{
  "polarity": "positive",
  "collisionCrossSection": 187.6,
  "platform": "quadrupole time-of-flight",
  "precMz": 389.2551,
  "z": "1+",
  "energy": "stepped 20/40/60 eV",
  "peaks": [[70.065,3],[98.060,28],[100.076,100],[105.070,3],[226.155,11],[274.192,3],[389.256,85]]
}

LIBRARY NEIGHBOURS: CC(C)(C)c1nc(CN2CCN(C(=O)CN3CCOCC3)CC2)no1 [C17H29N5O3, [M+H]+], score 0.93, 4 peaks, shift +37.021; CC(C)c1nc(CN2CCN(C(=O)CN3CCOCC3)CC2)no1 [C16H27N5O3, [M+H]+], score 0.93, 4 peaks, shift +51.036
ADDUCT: [M+H]+
NEUTRAL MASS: 388.2474
CANDIDATE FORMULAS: C12H34FN8O3P (+0.7 ppm), C21H32N4O3 (+1.0 ppm), C21H37FO3S (+7.9 ppm), C13H33FN6O6 (+8.4 ppm); 32 CHNOPSFCl formulas within 10 ppm
FORMULA: C21H32N4O3
SMILES: CC(NC(=O)CCN1CCN(C(=O)CN2CCOCC2)CC1)c1ccccc1
